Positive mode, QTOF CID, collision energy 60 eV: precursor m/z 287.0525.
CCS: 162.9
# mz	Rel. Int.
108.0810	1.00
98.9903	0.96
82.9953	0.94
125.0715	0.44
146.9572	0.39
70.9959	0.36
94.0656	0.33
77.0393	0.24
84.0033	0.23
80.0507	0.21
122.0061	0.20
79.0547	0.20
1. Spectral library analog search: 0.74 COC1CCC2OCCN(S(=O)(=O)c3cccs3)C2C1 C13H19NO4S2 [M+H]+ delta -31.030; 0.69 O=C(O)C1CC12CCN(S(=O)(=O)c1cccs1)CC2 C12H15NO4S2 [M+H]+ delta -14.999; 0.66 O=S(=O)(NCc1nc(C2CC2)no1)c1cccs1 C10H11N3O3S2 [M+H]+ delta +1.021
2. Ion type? [M+H]+
3. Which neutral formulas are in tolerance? C11H14N2O3S2 (+2.2 ppm), C6H9F3N6O2S (-2.6 ppm), C9H16FO5PS (+4.2 ppm); 52 CHNOPSFCl formulas within 10 ppm
4. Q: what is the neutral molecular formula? C11H14N2O3S2
5. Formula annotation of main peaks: 146.9572 C4H3O2S2+; 125.0715 C6H9N2O+; 108.0810 C7H10N+; 94.0656 C6H8N+; 84.0033 C4H4S+; 82.9953 C4H3S+; 80.0507 C5H6N+
6. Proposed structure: CC(C)(C)c1cc(NS(=O)(=O)c2cccs2)no1
